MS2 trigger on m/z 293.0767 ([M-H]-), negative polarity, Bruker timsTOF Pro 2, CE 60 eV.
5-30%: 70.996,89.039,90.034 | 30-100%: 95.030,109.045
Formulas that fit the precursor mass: C14H15FN2O2S (+0.5 ppm), C11H13F3N2O4 (+4.2 ppm), C16H16ClFO2 (+5.7 ppm), C8H17F3N2O4S (-7.3 ppm); 48 CHNOPSFCl formulas within 10 ppm. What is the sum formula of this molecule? C14H15FN2O2S. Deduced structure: Cc1ncsc1CN(C)Cc1ccc(F)cc1C(=O)O.
